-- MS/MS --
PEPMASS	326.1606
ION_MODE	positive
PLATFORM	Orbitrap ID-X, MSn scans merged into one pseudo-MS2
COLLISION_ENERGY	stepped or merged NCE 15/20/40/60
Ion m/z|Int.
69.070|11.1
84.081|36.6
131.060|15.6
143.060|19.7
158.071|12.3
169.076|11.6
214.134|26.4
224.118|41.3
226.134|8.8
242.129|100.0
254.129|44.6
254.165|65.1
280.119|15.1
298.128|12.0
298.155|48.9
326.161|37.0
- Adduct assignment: [M+H]+
- Suggest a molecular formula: C17H19N5O2
- Annotated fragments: 298.128 C15H16N5O2+, 280.119 C15H14N5O+, 84.081 C5H10N+
- Name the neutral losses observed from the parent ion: C2H4 (ethylene) to 298.128; C2H6O (ethanol) to 280.119
- Hydrogen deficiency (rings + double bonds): 11
- Groups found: ester, benzene ring, piperidine, pyrimidine
- Structure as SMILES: CCOC(=O)c1nnn2c1nc(N1CCCCC1)c1ccccc12
